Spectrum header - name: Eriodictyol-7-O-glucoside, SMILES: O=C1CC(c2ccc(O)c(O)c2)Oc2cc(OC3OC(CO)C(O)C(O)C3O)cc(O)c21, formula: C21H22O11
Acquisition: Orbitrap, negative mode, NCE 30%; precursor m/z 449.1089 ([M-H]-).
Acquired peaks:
[125.0240, 2.1%]
[135.0450, 8.6%]
[151.0033, 60.9%]
[175.0031, 7.0%]
[287.0545, 100.0%]
